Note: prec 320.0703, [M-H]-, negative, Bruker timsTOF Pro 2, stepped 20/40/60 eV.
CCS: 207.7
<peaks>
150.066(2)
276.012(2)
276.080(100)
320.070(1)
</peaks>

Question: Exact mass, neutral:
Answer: 321.0783
Question: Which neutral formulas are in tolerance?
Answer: C14H15N3O4S (-2.3 ppm), C9H18F3N3O2S2 (-5.2 ppm), C11H16ClF4NO3 (+6.5 ppm), C7H15ClF3N7S (+7.9 ppm); 70 CHNOPSFCl formulas within 10 ppm
Question: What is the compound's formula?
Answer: C14H15N3O4S
Question: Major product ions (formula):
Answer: 276.080 C13H14N3O2S-
Question: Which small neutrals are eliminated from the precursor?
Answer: CO2 (carbon dioxide) to 276.080
Question: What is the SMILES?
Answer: Cc1noc(C2CCN(C(=O)c3ccc(C(=O)O)s3)CC2)n1
